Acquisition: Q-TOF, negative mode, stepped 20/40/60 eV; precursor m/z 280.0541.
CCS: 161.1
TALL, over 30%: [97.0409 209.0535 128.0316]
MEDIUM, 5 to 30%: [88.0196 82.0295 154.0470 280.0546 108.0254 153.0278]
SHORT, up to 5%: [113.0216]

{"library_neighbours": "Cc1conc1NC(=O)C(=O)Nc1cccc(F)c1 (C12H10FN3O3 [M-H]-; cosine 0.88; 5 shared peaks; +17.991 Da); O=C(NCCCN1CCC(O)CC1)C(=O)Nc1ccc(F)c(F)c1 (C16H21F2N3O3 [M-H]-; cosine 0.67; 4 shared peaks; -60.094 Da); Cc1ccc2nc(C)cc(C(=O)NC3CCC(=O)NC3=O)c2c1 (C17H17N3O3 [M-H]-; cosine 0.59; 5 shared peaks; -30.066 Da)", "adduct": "[M-H]-", "neutral_mass": "281.0612", "formula": "C12H9F2N3O3", "smiles": "Cc1cc(NC(=O)C(=O)Nc2ccc(F)c(F)c2)no1"}
